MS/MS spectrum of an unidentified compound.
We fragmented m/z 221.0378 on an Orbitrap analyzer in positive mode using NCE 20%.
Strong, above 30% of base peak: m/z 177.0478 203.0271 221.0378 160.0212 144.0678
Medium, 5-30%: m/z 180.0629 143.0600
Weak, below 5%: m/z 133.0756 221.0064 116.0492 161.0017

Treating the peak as [M+H]+ leaves a neutral of 221.0378 - 1.0073 = 220.0305 Da.
11 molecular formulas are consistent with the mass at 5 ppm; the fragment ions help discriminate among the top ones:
C10H8N2O2S -0.6 ppm, 96%
C10H5F5 -2.8 ppm, 0%
C5H11F2O5P -3.1 ppm, 28%
The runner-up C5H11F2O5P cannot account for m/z 160.0212, which C10H8N2O2S explains as C9H6NS+.
In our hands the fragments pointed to C10H8N2O2S: -0.6 ppm, RDBE 8.
Reading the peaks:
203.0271 C10H7N2OS+, loss of water (H2O)
177.0478 C9H9N2S+, loss of carbon dioxide (CO2)
160.0212 C9H6NS+, loss of CH3NO2
These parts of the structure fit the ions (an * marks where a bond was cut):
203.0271 *C(=O)c1snc(-c2ccccc2)c1N
177.0478 *c1snc(-c2ccccc2)c1N
160.0212 *c1snc(-c2ccccc2)c1*
Pretty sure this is Nc1c(-c2ccccc2)nsc1C(=O)O - formula checks out as C10H8N2O2S.
